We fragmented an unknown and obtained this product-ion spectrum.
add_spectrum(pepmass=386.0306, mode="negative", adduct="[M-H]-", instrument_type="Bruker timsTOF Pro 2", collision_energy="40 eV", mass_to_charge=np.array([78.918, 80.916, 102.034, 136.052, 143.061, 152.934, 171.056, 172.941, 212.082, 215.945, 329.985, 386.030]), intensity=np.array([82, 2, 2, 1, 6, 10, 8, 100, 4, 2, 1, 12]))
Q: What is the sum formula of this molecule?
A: C18H15BrFN3O
Q: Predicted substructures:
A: amide, benzene ring, pyrazole, aryl fluoride, aryl bromide
Q: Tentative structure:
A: Cc1nn(-c2ccccc2)c(C)c1NC(=O)c1ccc(Br)c(F)c1
Q: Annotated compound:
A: 4-bromo-N-(3,5-dimethyl-1-phenyl-1H-pyrazol-4-yl)-3-fluorobenzamide
